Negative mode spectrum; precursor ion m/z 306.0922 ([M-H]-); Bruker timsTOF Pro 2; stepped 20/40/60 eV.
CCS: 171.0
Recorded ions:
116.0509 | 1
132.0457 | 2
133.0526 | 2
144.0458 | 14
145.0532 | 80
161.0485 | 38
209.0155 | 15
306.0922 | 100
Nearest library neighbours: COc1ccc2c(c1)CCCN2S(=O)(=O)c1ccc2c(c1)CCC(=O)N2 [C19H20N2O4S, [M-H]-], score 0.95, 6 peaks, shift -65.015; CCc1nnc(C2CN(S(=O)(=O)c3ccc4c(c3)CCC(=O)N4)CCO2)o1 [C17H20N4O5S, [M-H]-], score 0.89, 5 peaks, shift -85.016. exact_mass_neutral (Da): 307.0991. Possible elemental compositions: C14H14F5NO (-0.3 ppm), C14H17N3O3S (+1.3 ppm), C11H18FN3O4S (-2.4 ppm), C10H16F2N5O2P (-4.9 ppm), C12H16F3N3OS (+9.3 ppm); 46 CHNOPSFCl formulas within 10 ppm. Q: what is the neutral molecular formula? C14H17N3O3S. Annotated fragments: 145.0532 C9H7NO-; 144.0458 C9H6NO-. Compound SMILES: CC(C)N(CC#N)S(=O)(=O)c1ccc2c(c1)CCC(=O)N2. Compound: N-(cyanomethyl)-2-oxo-N-(propan-2-yl)-1,2,3,4-tetrahydroquinoline-6-sulfonamide.
